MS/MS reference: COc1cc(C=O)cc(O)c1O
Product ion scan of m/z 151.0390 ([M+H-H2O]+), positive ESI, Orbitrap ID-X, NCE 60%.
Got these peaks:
51.023 [32]
52.030 [99]
55.018 [38]
65.038 [100]
95.049 [23]
98.036 [24]
108.020 [93]
